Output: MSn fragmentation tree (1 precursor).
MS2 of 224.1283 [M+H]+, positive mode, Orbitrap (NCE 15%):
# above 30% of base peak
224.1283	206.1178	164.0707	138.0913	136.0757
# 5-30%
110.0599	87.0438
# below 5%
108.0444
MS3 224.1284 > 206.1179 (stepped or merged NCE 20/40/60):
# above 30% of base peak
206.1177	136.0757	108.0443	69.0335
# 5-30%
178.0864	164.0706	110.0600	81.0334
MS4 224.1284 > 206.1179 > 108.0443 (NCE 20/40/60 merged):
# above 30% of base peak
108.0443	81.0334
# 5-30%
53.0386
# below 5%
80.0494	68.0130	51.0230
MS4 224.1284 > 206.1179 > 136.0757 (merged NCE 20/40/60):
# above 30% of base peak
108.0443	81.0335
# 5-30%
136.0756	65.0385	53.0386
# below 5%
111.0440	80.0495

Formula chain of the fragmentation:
C12H18NO3+ -(H2O)-> C12H16NO2+ -(C6H10O)-> C6H6NO+
C12H18NO3+ -(H2O)-> C12H16NO2+ -(C4H6O)-> C8H10NO+
FORMULA: C12H17NO3
SMILES: c1(NC(=O)CC(C)O)ccc(OCC)cc1
NAME: Bucetin
